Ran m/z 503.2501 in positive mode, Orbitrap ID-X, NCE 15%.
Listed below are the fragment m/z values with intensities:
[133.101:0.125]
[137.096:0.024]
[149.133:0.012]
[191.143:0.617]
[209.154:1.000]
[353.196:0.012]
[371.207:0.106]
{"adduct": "[M+H]+", "precursor_ion": "C24H39O11+", "fragments": "371.207 C19H31O7+; 209.154 C13H21O2+; 191.143 C13H19O+; 133.101 C10H13+", "neutral_losses": "C5H8O4 (an anhydropentose) to 371.207", "formula": "C24H38O11", "np_class": "Terpenoids > Apocarotenoids > Megastigmanes", "name": "Eriojaposide A", "smiles": "CC1=CC(=O)CC(C)(C)C1C=CC(C)OC1OC(COC2OCC(O)C(O)C2O)C(O)C(O)C1O"}
